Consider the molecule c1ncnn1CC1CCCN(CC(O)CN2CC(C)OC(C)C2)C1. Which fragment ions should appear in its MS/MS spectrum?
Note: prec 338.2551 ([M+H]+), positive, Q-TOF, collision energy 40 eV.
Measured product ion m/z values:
110.0976(0.122) C7H12N+;128.1078(0.821) C7H14NO+;136.0876(0.080) C7H10N3+;154.1239(0.050) C9H16NO+;172.1338(0.908) C9H18NO2+;179.1297(0.801) C9H15N4+;223.1557(1.000) C11H19N4O+
